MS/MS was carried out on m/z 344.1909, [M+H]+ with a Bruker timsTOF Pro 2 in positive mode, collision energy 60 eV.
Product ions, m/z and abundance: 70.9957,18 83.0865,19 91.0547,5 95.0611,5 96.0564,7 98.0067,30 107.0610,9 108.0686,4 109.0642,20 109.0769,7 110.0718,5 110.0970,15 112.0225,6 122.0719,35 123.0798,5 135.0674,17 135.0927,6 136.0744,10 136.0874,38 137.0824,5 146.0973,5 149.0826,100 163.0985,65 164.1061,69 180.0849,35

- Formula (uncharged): C18H25N5S
- SMILES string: c1sc(C2CCCCC2)nc1CN1CCn2c(nnc2C2CC2)C1
